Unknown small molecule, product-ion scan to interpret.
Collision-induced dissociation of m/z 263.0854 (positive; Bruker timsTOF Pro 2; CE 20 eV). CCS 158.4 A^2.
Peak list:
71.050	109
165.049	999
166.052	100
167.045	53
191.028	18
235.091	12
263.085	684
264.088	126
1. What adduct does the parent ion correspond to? [M+H]+
2. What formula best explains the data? C13H14N2O2S
3. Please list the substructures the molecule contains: amide; benzene ring; thiazole
4. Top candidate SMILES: Cc1ccc2nc(NC(=O)C3CCCO3)sc2c1
